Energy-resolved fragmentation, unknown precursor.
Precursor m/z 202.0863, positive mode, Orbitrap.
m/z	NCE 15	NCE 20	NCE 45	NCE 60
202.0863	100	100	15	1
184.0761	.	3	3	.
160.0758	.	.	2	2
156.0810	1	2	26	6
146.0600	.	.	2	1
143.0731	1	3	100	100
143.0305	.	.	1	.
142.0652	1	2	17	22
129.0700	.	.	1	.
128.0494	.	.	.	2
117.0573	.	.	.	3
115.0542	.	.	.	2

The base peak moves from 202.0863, C12H12NO2+, at the lowest energy to 143.0731, C10H9N+, at the highest.
Q: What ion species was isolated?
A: [M+H]+
Q: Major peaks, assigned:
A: 156.0810 C11H10N+, 143.0731 C10H9N+, 142.0652 C10H8N+
Q: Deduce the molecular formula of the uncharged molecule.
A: C12H11NO2
Q: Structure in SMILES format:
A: c12cccnc1cc(CCC(=O)O)cc2
Q: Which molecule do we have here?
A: 3-(quinolin-7-yl)propanoic acid
